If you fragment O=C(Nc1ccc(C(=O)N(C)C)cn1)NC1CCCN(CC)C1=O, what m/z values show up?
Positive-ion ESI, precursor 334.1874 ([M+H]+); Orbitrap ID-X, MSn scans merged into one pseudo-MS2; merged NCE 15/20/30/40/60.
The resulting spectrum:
41.0386=2 (C3H5+) | 43.0542=2 (C3H7+) |
55.0542=2 (C4H7+) | 70.0650=75 (C4H8N+) |
72.0442=14 (C3H6NO+) | 78.0337=5 (C5H4N+) |
98.0963=65 (C6H12N+) | 106.0285=4 (C6H4NO+) |
125.1072=11 (C7H13N2+) | 143.1177=100 (C7H15N2O+) |
149.0344=25 (C7H5N2O2+) | 192.0767=27 (C9H10N3O2+) |
334.1888=5 (C16H24N5O3+)
